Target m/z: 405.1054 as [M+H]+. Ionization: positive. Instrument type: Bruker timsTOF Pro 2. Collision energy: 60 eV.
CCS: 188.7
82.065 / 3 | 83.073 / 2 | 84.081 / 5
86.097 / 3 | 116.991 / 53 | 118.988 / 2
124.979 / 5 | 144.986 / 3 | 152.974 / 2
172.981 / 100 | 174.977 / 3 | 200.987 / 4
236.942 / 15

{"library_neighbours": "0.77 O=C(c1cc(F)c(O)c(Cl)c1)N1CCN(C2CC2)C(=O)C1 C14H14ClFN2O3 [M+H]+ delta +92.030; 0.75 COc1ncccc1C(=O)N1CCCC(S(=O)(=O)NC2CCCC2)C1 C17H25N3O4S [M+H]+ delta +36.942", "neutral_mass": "404.0973", "formula": "C17H22ClFN2O4S", "fragments": "236.942 C7H3ClFO4S+; 124.979 C6H2ClO+; 84.081 C5H10N+", "smiles": "O=C(O)c1cc(S(=O)(=O)N2CCC(N3CCCCC3)CC2)cc(F)c1Cl", "name": "5-{[1,4'-bipiperidine]-1'-sulfonyl}-2-chloro-3-fluorobenzoic acid"}
